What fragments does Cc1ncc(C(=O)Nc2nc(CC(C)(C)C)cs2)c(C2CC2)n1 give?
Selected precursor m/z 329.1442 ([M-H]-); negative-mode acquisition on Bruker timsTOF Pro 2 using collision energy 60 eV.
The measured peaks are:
97.994 7% C3H2N2S-; 107.061 10% C6H7N2-; 111.002 10% C4H3N2S-; 127.059 6%; 131.061 13% C8H7N2-; 132.057 3% C7H6N3-
133.077 21% C8H9N2-; 158.072 18% C9H8N3-; 159.056 19% C9H7N2O-; 183.068 8%; 201.078 100%
CCS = 188.8
